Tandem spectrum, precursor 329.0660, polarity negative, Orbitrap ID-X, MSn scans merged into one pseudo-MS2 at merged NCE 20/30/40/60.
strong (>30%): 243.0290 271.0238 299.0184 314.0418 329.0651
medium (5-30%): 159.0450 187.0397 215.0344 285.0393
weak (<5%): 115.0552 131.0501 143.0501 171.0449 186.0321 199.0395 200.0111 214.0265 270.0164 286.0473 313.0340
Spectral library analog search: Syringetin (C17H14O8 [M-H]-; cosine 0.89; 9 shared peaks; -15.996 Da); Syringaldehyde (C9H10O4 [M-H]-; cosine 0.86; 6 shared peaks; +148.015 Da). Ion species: [M-H]-. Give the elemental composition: C17H14O7. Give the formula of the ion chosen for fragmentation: C17H13O7-. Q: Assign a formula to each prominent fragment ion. 314.0418 C16H10O7-; 299.0184 C15H7O7-; 285.0393 C15H9O6-; 271.0238 C14H7O6-; 159.0450 C10H7O2-. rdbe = 11. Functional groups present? ketone, phenol, methoxy, benzene ring. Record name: Aurantio-obtusin. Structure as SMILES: COc1c(O)cc2c(c1O)C(=O)c1c(cc(C)c(O)c1OC)C2=O.
